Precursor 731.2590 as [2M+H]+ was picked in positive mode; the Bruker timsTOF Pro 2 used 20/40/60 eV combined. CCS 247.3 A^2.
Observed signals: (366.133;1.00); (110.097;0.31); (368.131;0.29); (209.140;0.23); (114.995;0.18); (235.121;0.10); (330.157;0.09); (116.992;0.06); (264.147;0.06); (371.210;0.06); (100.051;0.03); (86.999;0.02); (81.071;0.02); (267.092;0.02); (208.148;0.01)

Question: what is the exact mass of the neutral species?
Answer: 365.1255
Question: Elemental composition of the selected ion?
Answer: C32H41Cl2N10O6+
Question: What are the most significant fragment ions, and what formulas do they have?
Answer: 366.133 C16H21ClN5O3+, 209.140 C10H17N4O+, 110.097 C7H12N+
Question: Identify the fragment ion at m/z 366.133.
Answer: C16H21ClN5O3+
Question: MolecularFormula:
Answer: C16H20ClN5O3
Question: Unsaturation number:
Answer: 9
Question: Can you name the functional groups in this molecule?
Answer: urea, pyrrolidine, furan, aryl chloride
Question: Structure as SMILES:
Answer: Cn1c(C2C(C3CC3)CCN2C(=O)NCc2ccc(Cl)o2)n[nH]c1=O
